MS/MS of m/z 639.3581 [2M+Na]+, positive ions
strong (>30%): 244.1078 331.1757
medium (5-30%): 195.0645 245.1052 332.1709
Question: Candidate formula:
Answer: C15H24N4O3
Question: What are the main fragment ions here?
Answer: 244.1078 C13H14N3O2+
Question: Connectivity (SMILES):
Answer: COc1nccc(CN2CCCC(O)(CC(=O)N(C)C)C2)n1
Question: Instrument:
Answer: Bruker timsTOF Pro 2
Question: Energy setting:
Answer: 60 eV
Question: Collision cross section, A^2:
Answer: 232.6
